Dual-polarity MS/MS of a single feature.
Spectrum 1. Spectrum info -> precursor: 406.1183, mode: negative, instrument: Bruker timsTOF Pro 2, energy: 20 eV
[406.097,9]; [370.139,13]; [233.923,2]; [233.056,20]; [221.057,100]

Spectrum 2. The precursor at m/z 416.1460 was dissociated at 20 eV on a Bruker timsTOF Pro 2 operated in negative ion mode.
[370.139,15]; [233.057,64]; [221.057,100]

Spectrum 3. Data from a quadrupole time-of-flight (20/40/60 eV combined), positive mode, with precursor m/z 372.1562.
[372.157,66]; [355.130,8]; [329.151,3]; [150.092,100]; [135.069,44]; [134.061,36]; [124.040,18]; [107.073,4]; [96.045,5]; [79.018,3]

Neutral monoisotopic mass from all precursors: 371.1489 from 406.1183 as [M+Cl]-, 371.1478 from 416.1460 as [M+HCOO]-, 371.1489 from 372.1562 as [M+H]+.
1. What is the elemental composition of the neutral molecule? C19H21N3O5
2. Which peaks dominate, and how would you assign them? from the [M+HCOO]- precursor, 370.139 C19H20N3O5-, 233.057 C11H9N2O4-, 221.057 C10H9N2O4-
3. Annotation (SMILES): COc1ccc(C)cc1N1CC(C(=O)NCc2ccc(C(N)=O)o2)CC1=O
